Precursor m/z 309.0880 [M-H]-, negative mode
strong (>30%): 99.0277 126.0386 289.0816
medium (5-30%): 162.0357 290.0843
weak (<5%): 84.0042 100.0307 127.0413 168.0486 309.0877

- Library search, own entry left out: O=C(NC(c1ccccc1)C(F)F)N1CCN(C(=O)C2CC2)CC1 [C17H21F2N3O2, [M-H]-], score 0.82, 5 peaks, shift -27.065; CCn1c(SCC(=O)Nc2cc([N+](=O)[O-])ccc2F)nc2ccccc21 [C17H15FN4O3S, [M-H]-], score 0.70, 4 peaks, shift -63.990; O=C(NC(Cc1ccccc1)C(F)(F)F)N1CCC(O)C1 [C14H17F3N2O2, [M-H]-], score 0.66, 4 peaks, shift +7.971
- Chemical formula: C15H16F2N2OS
- Which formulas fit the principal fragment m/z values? 289.0816 C15H14FN2OS-, 162.0357 C9H5FNO-, 126.0386 C6H8NS-
- Annotation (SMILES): CC(C)c1ncsc1C(=O)NC(CF)c1ccc(F)cc1
- Instrument: Bruker timsTOF Pro 2
- CE: 20 eV
- Collision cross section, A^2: 171.5
